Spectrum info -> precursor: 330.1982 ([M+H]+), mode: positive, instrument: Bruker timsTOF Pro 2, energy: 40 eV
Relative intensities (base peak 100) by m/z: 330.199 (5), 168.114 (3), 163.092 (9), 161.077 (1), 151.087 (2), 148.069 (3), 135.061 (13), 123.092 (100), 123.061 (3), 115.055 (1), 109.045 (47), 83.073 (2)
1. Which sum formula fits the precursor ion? C19H25FN3O+
2. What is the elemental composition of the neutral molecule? C19H24FN3O
3. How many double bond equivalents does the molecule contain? 9
4. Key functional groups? amide; benzene ring; pyrazole; aryl fluoride
5. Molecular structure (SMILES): Cc1n[nH]c(C)c1C(C)C(=O)NCC1(Cc2ccc(F)cc2)CC1
